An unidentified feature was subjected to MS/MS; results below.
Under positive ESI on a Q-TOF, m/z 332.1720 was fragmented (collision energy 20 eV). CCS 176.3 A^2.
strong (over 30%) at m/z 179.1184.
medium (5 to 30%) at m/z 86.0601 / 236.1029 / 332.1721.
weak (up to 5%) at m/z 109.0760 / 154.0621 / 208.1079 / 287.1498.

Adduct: [M+H]+
Formula: C16H21N5O3
Groups: amide, phenol, pyrazole, pyrimidine
Smiles: CCn1cc(C2OCCCC2NC(=O)c2cc(C)nc(O)n2)cn1
